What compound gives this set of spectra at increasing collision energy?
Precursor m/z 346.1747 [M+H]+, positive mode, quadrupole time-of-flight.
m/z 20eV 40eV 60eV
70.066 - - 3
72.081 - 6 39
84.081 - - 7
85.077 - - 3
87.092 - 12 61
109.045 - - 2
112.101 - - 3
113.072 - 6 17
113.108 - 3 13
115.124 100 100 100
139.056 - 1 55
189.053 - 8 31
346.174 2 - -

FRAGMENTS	189.053 C9H8F3O+; 115.124 C6H15N2+; 113.108 C6H13N2+; 113.072 C5H9N2O+; 87.092 C4H11N2+; 72.081 C4H10N+
FORMULA	C16H22F3N3O2
SMILES	COc1ccc(C(NC(=O)N2CCCN(C)CC2)C(F)(F)F)cc1
